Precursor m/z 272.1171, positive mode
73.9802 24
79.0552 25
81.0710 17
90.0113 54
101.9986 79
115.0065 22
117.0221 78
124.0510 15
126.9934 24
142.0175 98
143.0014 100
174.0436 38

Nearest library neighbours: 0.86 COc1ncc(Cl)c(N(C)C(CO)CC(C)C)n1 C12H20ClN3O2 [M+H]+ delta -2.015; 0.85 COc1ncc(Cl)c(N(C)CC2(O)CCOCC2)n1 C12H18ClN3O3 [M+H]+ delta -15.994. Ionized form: [M+H]+. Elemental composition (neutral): C12H18ClN3O2. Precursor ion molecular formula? C12H19ClN3O2+. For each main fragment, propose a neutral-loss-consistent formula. 174.0436 C6H9ClN3O+; 143.0014 C5H4ClN2O+; 142.0175 C5H5ClN3+; 117.0221 C4H6ClN2+; 101.9986 C3H3ClN2+. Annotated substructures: alcohol; methoxy; pyrimidine; aryl chloride. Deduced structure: COc1ncc(Cl)c(N(C)CC2(O)CCCC2)n1. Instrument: Bruker timsTOF Pro 2. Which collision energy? 60 eV.
